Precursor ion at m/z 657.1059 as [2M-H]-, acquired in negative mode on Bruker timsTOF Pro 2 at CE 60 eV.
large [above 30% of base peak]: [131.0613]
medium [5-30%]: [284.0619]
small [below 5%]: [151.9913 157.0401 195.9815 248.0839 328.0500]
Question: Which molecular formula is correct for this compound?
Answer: C16H12ClN3O3
Question: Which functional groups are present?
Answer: carboxylic acid; amide; benzene ring; pyrazole; aryl chloride
Question: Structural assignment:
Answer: c1(Cl)cc(NC(=O)Cc2n[nH]c3ccccc23)cc(C(=O)O)c1
